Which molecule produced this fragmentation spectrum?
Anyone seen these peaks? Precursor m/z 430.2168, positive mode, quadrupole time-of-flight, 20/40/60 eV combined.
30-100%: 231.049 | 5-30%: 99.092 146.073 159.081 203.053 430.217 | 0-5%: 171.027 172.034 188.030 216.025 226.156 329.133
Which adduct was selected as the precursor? [M+H]+
Calc. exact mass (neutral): 429.2086
Any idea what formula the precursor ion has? C23H32N3O3S+
MS2 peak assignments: 231.049 C13H11O2S+; 203.053 C12H11OS+; 99.092 C5H11N2+
Assignment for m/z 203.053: C12H11OS+
Anyone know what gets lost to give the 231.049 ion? C10H21N3O
Which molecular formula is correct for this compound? C23H31N3O3S
Number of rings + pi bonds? 10
Groups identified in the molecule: amide, methoxy, tertiary amine, benzene ring, piperazine, thiophene
In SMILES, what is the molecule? CCC(C)NC(=O)CN1CCN(C(=O)c2cc(-c3ccc(OC)cc3)c(C)s2)CC1
